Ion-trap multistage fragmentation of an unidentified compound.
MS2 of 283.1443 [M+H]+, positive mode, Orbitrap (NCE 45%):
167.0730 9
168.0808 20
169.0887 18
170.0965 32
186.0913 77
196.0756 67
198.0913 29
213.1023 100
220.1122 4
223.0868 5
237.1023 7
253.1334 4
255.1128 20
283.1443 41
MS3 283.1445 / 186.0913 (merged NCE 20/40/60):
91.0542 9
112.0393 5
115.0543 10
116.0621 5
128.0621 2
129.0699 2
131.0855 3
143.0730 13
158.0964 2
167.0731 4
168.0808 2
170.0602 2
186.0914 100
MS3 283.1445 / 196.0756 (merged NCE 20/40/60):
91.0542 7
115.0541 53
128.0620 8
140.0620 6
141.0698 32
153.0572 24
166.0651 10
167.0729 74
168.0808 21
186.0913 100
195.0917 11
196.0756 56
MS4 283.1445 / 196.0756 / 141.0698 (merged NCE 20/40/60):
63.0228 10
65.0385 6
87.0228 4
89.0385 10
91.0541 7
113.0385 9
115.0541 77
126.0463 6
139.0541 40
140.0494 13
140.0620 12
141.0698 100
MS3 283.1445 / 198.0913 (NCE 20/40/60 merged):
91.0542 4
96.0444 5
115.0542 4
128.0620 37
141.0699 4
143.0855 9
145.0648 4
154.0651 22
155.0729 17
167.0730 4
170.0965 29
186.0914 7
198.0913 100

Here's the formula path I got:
C17H19N2O2+, minus C4H9NO gives C13H10NO+, minus C2HNO gives C11H9+
C17H19N2O2+, minus C4H7NO gives C13H12NO+
Question: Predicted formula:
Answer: C17H18N2O2
Question: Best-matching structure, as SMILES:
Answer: Cc1cccc(-c2cncc(C(=O)NC3CCOC3)c2)c1
